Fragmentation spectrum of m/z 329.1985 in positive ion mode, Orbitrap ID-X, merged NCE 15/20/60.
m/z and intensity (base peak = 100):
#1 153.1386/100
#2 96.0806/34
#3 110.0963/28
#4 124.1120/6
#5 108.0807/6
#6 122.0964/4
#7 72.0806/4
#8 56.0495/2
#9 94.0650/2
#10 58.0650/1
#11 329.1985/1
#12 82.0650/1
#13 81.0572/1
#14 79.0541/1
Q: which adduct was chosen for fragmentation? [M+H]+
Give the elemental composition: C18H24N4O2
SMILES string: COc1ccc(-c2noc(C(C)N3CCC4(CCNC4)C3)n2)cc1
Which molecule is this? 2-{1-[3-(4-methoxyphenyl)-1,2,4-oxadiazol-5-yl]ethyl}-2,7-diazaspiro[4.4]nonane
